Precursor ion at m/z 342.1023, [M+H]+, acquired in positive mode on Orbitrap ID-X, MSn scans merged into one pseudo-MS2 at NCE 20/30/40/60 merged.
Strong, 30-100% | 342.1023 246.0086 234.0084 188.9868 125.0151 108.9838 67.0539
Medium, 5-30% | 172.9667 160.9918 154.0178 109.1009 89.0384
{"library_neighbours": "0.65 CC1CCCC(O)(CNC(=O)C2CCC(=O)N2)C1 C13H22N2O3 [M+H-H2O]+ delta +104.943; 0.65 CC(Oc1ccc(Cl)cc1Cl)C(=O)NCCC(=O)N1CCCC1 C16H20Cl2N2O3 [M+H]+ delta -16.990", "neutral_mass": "341.0949", "formula": "C17H21Cl2NO2", "precursor_ion": "C17H22Cl2NO2+", "fragments": "246.0086 C10H10Cl2NO2+, 188.9868 C8H7Cl2O+, 125.0151 C7H6Cl+, 108.9838 C6H2Cl+, 67.0539 C5H7+", "groups": "amide; benzene ring; aryl chloride", "smiles": "c1c(Cl)ccc(OC(C)C(=O)NCCC2=CCCCC2)c1Cl", "name": "N-(2-cyclohex-1-en-1-ylethyl)-2-(2,4-dichlorophenoxy)propanamide"}
